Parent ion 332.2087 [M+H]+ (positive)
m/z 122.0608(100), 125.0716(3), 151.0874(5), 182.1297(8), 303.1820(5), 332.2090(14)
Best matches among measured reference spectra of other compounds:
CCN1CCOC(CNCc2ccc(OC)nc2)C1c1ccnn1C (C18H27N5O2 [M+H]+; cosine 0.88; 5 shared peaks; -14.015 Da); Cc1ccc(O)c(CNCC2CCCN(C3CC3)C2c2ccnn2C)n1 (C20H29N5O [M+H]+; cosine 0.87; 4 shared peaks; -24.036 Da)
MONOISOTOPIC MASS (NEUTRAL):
331.2008
Formula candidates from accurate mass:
C14H26FN5O3 (-1.6 ppm), C17H25N5O2 (+1.8 ppm), C15H24F3N5 (+9.2 ppm); 17 CHNOPSFCl formulas within 10 ppm
Chemical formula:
C17H25N5O2
PRECURSOR_FORMULA:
C17H26N5O2+
Degree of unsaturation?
8
Functional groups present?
methoxy, secondary amine, tertiary amine, pyridine, morpholine, pyrazole
What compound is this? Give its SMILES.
COc1ccc(CNCC2OCCN(C)C2c2ccnn2C)cn1
Chemical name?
[(6-methoxypyridin-3-yl)methyl]({[(2S,3S)-4-methyl-3-(1-methyl-1H-pyrazol-5-yl)morpholin-2-yl]methyl})amine
Which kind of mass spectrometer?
Bruker timsTOF Pro 2
Which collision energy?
20 eV
Collision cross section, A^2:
181.5
